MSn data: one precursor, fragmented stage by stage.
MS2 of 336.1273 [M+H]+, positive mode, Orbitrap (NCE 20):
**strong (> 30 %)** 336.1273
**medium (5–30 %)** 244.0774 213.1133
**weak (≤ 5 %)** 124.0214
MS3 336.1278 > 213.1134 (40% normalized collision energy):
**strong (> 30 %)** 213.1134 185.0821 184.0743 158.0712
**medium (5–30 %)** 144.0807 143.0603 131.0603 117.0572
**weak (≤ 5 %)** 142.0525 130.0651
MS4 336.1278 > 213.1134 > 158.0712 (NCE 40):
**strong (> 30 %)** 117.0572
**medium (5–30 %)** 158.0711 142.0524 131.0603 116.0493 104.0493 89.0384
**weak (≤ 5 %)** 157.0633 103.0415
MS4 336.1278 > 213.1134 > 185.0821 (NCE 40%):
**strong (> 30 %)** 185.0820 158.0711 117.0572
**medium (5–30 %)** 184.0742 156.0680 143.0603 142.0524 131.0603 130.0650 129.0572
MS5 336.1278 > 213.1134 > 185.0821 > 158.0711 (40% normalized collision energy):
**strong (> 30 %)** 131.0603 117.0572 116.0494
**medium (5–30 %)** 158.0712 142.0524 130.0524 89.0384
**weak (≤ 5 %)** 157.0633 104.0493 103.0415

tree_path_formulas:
C18H18N5S+ -(C6H5NS)-> C12H13N4+ -(C3H5N)-> C9H8N3+
C18H18N5S+ -(C6H5NS)-> C12H13N4+ -(C2H4)-> C10H9N4+ -(CHN)-> C9H8N3+
FORMULA: C18H17N5S
SMILES: CCn1c(SCc2cccnc2)nnc1-c1c[nH]c2ccccc12
